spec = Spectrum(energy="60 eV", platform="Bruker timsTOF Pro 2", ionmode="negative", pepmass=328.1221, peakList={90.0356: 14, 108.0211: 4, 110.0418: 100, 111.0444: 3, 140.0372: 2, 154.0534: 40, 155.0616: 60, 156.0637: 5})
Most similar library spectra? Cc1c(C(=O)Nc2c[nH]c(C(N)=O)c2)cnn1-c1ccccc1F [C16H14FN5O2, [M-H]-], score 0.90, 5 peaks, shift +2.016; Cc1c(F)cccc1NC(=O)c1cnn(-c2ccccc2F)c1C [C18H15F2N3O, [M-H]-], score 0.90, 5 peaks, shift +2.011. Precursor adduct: [M-H]-. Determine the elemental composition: C16H16FN5O2. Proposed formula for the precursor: C16H15FN5O2-. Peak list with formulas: 155.0616 C10H7N2-. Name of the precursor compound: 1-(2-fluorophenyl)-N-[1-(2-hydroxyethyl)-1H-pyrazol-4-yl]-5-methyl-1H-pyrazole-4-carboxamide. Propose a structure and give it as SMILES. Cc1c(C(=O)Nc2cnn(CCO)c2)cnn1-c1ccccc1F.
